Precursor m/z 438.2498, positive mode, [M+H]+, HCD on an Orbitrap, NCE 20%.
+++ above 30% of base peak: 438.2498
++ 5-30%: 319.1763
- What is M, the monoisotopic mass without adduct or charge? 437.2427
- Possible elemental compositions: C24H31N5O3 (-0.4 ppm), C16H35N7O5S (+1.1 ppm), C17H36F4N3O3P (-1.2 ppm), C19H34F3N5OS (-2.5 ppm); 34 CHNOPSFCl formulas within 5 ppm
- So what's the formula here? C24H31N5O3
- Main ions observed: 319.1763 C16H23N4O3+
- Substructures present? amide; secondary amine; carbamate; benzene ring; pyridine; piperidine; piperazine
- Canonical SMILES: CCOC(=O)N1CCC(NC(=O)c2ccnc(N3CCNC(c4ccccc4)C3)c2)CC1
- What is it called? ETHYL 4-[2-(3-PHENYLPIPERAZIN-1-YL)PYRIDINE-4-AMIDO]PIPERIDINE-1-CARBOXYLATE
